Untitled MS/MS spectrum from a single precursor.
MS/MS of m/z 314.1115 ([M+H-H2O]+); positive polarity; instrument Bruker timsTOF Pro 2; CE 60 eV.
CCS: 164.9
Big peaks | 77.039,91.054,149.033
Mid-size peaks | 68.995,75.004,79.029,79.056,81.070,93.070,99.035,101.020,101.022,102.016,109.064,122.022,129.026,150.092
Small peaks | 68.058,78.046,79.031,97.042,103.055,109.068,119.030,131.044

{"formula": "C14H16F3N3O3", "smiles": "O=C(O)C1CC12CCN(C(=O)Cn1ccc(C(F)(F)F)n1)CC2"}
